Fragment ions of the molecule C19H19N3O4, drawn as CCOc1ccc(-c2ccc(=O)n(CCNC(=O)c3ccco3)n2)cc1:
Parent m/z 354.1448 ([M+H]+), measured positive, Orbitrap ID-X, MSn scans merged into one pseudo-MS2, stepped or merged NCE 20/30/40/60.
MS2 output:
intense [30-100%]: 138.055 [C7H8NO2+] 95.013 [C5H3O2+] | moderate [5-30%]: 354.144 [C19H20N3O4+] 243.113 [C14H15N2O2+] 217.097 [C12H13N2O2+] 215.082 [C12H11N2O2+] 189.066 [C10H9N2O2+] | faint [0-5%]: 286.119 [C15H16N3O3+] 187.086 [C11H11N2O+] 67.018 [C4H3O+]
